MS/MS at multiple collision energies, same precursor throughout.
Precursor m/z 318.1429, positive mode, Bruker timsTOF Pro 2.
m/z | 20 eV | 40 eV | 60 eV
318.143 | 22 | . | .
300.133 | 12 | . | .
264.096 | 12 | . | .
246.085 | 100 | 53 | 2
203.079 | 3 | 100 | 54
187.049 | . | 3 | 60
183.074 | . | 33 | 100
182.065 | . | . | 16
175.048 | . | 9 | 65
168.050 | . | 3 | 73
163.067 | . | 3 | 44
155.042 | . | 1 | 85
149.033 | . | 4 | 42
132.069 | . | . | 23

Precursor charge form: [M+H]+
Provide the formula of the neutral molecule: C14H18F3N3O2
Resolved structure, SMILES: n1cc(C(F)(F)F)[nH]c1C1CCN(C(=O)OCC2CC2)CC1
